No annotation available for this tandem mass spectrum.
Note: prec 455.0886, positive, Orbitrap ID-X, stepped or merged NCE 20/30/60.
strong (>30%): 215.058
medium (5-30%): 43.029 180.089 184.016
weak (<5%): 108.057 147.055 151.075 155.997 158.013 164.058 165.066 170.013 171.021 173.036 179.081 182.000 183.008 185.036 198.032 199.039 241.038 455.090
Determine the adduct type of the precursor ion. [M+H]+
What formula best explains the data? C19H20Cl2N4O5
Enter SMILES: COc1cc(C=NNC(=O)NN=Cc2cc(Cl)c(OC)c(OC)c2)cc(Cl)c1OC
